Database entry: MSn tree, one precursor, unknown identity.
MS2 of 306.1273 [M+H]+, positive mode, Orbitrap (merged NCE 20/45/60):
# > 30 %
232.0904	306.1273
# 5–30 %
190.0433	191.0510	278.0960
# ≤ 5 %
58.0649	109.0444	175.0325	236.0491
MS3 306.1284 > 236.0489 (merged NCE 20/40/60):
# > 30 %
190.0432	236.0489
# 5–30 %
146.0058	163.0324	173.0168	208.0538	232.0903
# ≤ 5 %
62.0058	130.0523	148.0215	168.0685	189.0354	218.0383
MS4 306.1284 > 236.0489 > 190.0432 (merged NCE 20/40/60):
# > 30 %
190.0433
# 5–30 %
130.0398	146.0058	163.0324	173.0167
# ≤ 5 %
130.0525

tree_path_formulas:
C15H20N3O2S+ -(C5H10)-> C10H10N3O2S+ -(CH2O2)-> C9H8N3S+
Suggest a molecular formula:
C15H19N3O2S
Structure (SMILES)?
CCCNc1ncnc2sc3c(c12)C(C(=O)OCC)CC3
